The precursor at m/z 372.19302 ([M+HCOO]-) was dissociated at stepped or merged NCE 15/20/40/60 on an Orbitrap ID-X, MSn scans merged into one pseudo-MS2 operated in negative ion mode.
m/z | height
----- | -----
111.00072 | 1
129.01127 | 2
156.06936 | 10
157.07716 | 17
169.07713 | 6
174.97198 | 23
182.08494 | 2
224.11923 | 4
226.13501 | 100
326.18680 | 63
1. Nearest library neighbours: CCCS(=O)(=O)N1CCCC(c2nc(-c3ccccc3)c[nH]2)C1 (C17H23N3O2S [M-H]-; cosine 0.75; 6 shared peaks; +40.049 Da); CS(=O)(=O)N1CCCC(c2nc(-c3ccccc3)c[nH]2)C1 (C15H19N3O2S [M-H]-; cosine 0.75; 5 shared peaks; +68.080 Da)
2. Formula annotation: C19H25N3O2
3. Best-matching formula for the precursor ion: C20H26N3O4-
4. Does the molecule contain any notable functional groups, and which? carbamate, benzene ring, piperidine, imidazole
5. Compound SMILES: CC(C)(C)OC(=O)N1CCCC(c2ncc(-c3ccccc3)[nH]2)C1
